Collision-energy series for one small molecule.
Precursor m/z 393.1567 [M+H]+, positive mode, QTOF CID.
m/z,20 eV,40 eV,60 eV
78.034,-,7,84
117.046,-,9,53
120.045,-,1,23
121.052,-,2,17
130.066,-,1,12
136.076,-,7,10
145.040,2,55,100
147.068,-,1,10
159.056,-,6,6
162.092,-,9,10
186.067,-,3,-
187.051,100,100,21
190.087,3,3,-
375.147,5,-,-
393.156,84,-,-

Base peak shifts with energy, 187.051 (C10H7N2O2+) first, then 145.040 (C8H5N2O+) at the top of the ramp.
fragments	187.051 C10H7N2O2+, 162.092 C10H12NO+, 145.040 C8H5N2O+, 130.066 C9H8N+, 120.045 C7H6NO+, 117.046 C7H5N2+, 78.034 C5H4N+
formula	C21H20N4O4
smiles	COc1ccccc1N1CCC(NC(=O)c2c(-c3ccccn3)noc2C)C1=O
